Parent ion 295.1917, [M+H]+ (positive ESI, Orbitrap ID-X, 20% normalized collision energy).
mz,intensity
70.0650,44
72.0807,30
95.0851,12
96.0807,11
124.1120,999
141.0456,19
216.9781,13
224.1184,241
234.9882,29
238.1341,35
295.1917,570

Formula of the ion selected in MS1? C18H23N4+
What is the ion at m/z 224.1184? C14H14N3+
What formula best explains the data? C18H22N4
Can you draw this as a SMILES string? N(c1cnc(-c2ccccc2)cn1)C1CCN(C2CC2)CC1
